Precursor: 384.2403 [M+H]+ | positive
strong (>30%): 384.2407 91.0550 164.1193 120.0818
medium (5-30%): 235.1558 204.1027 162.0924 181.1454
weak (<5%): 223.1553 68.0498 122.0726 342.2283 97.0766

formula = C21H29N5O2
fragments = 235.1558 C12H19N4O+; 223.1553 C11H19N4O+; 204.1027 C12H14NO2+; 181.1454 C9H17N4+; 164.1193 C9H14N3+; 162.0924 C10H12NO+; 120.0818 C8H10N+; 91.0550 C7H7+
smiles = CC(=O)N(CCC(=O)NC1CCCn2nc(C(C)C)nc21)Cc1ccccc1
name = 3-(N-benzylacetamido)-N-[2-(propan-2-yl)-5H,6H,7H,8H-[1,2,4]triazolo[1,5-a]pyridin-8-yl]propanamide
instrument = Bruker timsTOF Pro 2
collision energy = stepped 20/40/60 eV
ccs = 194.6
